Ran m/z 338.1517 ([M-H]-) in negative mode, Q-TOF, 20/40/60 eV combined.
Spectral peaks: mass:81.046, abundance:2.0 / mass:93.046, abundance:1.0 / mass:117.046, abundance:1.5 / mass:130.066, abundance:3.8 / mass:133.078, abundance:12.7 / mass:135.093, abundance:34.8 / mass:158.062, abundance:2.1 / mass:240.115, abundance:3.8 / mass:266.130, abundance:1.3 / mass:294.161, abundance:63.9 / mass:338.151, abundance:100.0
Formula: C19H21N3O3. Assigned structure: CC1CCn2ncc(C(=O)N3CCc4c(cccc4C(=O)O)C3)c2C1.
